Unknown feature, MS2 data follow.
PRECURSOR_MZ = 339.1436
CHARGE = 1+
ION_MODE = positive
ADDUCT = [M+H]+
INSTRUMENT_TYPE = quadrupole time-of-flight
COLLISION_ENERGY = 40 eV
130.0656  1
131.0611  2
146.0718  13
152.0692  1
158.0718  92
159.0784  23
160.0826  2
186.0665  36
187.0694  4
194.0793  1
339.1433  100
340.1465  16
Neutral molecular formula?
C16H17F3N4O
Connectivity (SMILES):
O=C(Cn1nccc1-c1ccncc1)N1CCCC(C(F)(F)F)C1
